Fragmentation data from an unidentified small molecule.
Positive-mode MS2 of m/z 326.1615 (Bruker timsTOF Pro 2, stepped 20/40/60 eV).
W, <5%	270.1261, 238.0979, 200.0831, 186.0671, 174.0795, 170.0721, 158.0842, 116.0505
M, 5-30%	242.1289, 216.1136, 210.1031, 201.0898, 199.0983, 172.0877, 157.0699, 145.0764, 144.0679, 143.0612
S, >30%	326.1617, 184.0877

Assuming [M+H]+, what neutral mass results? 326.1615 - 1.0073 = 325.1542 Da.
Tolerance 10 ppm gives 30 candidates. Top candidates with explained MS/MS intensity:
C17H19N5O2 +1.1 ppm, 97%
C9H23N7O4S +3.1 ppm, 76%
C15H18F3N5 +8.6 ppm, 90%
Looks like C17H19N5O2 is the answer: fragments fit, +1.1 ppm, RDBE 11.
What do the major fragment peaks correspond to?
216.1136 C12H14N3O+, loss of C5H6N2O
210.1031 C13H12N3+, loss of C4H8N2O2
184.0877 C11H10N3+, loss of C6H10N2O2
172.0877 C10H10N3+, loss of C7H10N2O2
143.0612 C9H7N2+, loss of C8H13N3O2
Fragment-to-structure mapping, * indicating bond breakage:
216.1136 *C(CN(*)c1ncnc2c(C)cccc12)OC
210.1031 *C1CC(*)N(c2ncnc3c(C)cccc23)C1
172.0877 *CN(*)c1ncnc2c(C)cccc12
143.0612 *c1ncnc2c(C)cccc12
Annotation: COC1CC(c2nc(C)no2)N(c2ncnc3c(C)cccc23)C1, C17H19N5O2
